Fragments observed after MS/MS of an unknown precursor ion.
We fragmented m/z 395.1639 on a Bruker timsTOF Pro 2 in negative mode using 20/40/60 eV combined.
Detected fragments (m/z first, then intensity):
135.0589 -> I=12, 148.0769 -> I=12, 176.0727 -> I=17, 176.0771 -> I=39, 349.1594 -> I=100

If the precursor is [M+HCOO]-, then M = 395.1639 - 44.9982 = 350.1657 Da.
Taking C18H26N2O3S from the 56 candidates at 10 ppm (-2.0 ppm error, RDBE 7).
Formulas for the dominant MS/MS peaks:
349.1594 C18H25N2O3S-, loss of formic acid from the adduct (CH2O2)
176.0771 C7H14NO2S-, loss of C12H13NO3
148.0769 C9H10NO-, loss of C10H17NO4S
ID: CCCCS(=O)(=O)N(Cc1ccc(C(=O)NC2CC2)cc1)C1CC1  FORMULA: C18H26N2O3S
